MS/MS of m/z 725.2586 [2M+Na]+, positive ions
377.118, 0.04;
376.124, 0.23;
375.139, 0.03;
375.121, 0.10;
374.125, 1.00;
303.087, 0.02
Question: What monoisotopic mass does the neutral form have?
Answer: 351.1350
Question: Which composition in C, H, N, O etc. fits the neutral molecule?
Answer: C17H22ClN3O3
Question: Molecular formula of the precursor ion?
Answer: C34H44Cl2N6NaO6+
Question: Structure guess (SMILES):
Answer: COCC(O)CNC(=O)Cc1c(C)nn(-c2ccc(Cl)cc2)c1C
Question: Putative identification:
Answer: 2-[1-(4-chlorophenyl)-3,5-dimethyl-1H-pyrazol-4-yl]-N-(2-hydroxy-3-methoxypropyl)acetamide
Question: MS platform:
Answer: Bruker timsTOF Pro 2
Question: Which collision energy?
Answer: 40 eV
Question: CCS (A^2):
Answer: 262.4
